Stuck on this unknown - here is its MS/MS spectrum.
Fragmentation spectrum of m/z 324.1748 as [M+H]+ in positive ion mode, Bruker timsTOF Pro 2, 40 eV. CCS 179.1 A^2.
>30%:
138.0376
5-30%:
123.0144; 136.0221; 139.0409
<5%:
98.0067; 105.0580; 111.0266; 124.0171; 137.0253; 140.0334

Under [M+H]+, neutral M equals 324.1748 - 1.0073 = 323.1675 Da.
Taking C16H25N3O2S from the 28 candidates at 10 ppm (+2.4 ppm error, RDBE 6).
My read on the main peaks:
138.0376 C7H8NS+, loss of C9H18N2O2
136.0221 C7H6NS+, loss of C9H20N2O2
123.0144 C6H5NS+, loss of C10H21N2O2
For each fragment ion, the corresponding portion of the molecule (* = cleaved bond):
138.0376 *C(c1nccs1)C1CC1
136.0221 *C(c1nccs1)C1CC1
Formula C16H25N3O2S - structure CC(C)C1OCCC1CNC(=O)NC(c1nccs1)C1CC1.
